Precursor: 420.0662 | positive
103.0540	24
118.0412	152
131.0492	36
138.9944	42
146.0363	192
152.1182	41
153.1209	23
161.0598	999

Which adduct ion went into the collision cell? [M+H]+. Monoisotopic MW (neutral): 419.0594. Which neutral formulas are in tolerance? C20H18ClNO5S (-1.2 ppm), C13H17F4N3O4S2 (-1.8 ppm), C10H14Cl2F3N9O2 (-2.5 ppm), C12H15F5N5O2PS (-3.6 ppm); 130 CHNOPSFCl formulas within 5 ppm. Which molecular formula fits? C20H18ClNO5S. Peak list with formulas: 161.0598 C10H9O2+; 131.0492 C9H7O+. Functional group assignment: amide; sulfone; methoxy; benzene ring; furan; aryl chloride. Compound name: 1-(4-chlorobenzenesulfonyl)-N-[(7-methoxy-1-benzofuran-2-yl)methyl]cyclopropane-1-carboxamide. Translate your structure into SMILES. COc1cccc2cc(CNC(=O)C3(S(=O)(=O)c4ccc(Cl)cc4)CC3)oc12. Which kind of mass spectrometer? Orbitrap ID-X. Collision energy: NCE 60.
